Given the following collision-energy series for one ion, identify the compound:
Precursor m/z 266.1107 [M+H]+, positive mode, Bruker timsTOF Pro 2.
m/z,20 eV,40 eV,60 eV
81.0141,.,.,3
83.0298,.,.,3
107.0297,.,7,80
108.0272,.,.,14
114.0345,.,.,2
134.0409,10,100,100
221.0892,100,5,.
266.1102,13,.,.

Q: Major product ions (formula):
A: 221.0892 C12H11F2N2+; 107.0297 C7H4F+
Q: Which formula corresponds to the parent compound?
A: C13H13F2N3O
Q: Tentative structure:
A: N#Cc1ccc(F)c(CN2CC(F)CC2C(N)=O)c1
